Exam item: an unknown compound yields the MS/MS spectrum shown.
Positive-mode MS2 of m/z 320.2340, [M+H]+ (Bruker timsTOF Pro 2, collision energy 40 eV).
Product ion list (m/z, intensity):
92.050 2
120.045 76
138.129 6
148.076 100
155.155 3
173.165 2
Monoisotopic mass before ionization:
319.2260
Precursor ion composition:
C18H30N3O2+
What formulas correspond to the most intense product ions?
148.076 C9H10NO+, 138.129 C9H16N+, 120.045 C7H6NO+
Assign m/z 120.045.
C7H6NO+
The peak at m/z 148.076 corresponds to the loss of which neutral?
C9H20N2O
Anyone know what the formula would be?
C18H29N3O2
Double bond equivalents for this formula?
6
Key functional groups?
amide; alcohol; tertiary amine; piperidine
Molecular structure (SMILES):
CC(C)N1CCC(O)(CNC(=O)c2cc[nH]c2C2CCC2)CC1
